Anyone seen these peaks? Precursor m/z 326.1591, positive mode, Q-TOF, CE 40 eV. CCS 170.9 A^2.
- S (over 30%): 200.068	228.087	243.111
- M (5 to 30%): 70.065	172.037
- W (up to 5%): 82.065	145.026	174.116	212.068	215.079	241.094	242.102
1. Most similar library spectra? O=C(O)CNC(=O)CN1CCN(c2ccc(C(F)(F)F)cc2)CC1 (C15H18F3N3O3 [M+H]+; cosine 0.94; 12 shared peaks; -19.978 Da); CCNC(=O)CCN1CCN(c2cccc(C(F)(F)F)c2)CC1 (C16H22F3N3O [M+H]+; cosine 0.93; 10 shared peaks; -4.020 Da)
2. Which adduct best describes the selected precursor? [M+H]+
3. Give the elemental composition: C15H18F3N5
4. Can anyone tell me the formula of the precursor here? C15H19F3N5+
5. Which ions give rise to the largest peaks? 243.111 C12H14F3N2+, 228.087 C11H11F3N2+, 200.068 C10H9F3N+
6. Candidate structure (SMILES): FC(F)(F)c1ccc(N2CCN(Cc3nncn3C)CC2)cc1
